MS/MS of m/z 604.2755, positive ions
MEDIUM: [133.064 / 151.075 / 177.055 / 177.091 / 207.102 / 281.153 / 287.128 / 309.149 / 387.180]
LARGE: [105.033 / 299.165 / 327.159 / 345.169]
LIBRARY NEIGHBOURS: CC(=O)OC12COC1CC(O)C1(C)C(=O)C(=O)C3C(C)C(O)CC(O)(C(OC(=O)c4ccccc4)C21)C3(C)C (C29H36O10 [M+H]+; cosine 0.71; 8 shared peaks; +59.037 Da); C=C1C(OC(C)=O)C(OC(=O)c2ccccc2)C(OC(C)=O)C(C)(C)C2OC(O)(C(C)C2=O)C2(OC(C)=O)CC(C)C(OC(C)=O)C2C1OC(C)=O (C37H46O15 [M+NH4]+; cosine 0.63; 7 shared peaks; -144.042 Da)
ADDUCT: [M+NH4]+
CANDIDATE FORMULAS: C31H38O11 (+0.4 ppm), C23H42ClF2N6O3PS (-2.8 ppm), C34H36FN2O4P (+3.4 ppm); 295 CHNOPSFCl formulas within 5 ppm
FORMULA: C31H38O11
NAME: Baccatin III
SMILES: CC(=O)OC1C(=O)C2(C)C(O)CC3OCC3(OC(C)=O)C2C(OC(=O)c2ccccc2)C2(O)CC(O)C(C)=C1C2(C)C
INSTRUMENT: Orbitrap ID-X
COLLISION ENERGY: 20% (normalized)
